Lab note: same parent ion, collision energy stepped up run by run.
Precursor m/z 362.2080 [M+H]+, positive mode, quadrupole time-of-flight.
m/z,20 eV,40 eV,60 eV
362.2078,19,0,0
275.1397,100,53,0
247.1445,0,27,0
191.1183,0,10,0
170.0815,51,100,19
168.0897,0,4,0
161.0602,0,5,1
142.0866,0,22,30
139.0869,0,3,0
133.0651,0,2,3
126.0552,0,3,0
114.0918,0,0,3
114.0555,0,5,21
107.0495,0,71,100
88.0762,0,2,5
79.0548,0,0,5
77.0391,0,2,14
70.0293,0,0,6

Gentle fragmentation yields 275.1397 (C15H19N2O3+) as the main ion, while stronger fragmentation makes 107.0495 (C7H7O+) the main ion.
Q: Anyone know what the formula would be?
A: C19H27N3O4
Q: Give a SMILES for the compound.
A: O=C(CCC(=O)N1CCN(Cc2cccc(O)c2)CC1)N1CCOCC1
